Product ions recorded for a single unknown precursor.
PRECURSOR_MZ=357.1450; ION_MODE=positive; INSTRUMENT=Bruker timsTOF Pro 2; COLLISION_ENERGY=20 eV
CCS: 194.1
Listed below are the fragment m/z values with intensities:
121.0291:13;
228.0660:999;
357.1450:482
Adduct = [M+H]+
Formula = C19H20N2O5
Groups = carboxylic acid, amide, benzene ring, piperidine, furan
Smiles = Cc1ccc(C(=O)Nc2ccc(C(=O)N3CCC(C(=O)O)CC3)cc2)o1
